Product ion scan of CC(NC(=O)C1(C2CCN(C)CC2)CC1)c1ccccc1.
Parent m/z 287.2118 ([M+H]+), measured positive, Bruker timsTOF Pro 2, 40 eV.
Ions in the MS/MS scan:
79.055   89 (C6H7+); 81.071   92 (C6H9+); 96.082   349 (C6H10N+); 105.071   818 (C8H9+); 109.066   408 (C7H9O+); 120.082   67 (C8H10N+); 122.097   108 (C8H12N+); 166.123   1000 (C10H16NO+)
CCS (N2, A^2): 169.2
